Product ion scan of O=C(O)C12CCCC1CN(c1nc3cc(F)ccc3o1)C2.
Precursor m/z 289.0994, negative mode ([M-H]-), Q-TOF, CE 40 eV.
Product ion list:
**low [0-5%]** 164.0398
**mid [5-30%]** 245.1092
**high [30-100%]** 150.0235 / 151.0312
